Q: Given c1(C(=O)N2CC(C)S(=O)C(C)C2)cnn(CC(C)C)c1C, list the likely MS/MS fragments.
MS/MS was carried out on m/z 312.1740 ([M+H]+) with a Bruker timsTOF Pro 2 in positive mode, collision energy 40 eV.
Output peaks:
91.0220:3[C3H7OS+] 109.0407:100[C5H5N2O+] 165.1029:52[C9H13N2O+] 166.1017:6 183.1141:2
